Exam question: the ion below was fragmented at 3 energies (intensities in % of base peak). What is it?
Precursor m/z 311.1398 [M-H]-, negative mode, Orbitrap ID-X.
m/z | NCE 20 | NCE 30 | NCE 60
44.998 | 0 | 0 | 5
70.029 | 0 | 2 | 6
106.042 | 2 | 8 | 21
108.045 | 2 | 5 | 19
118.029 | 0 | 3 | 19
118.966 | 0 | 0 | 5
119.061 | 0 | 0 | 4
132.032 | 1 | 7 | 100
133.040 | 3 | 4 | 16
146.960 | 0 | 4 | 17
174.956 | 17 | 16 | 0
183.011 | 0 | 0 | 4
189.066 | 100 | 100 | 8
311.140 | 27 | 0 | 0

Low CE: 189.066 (C10H9N2O2-) most intense. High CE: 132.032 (C7H4N2O-) most intense.
{"fragments": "189.066 C10H9N2O2-; 133.040 C7H5N2O-; 132.032 C7H4N2O-; 118.029 C7H4NO-; 106.042 C7H6O-", "formula": "C18H20N2O3", "smiles": "c1(NCC(C)(O)Cc2ccc(OC)cc2)nc2ccccc2o1"}
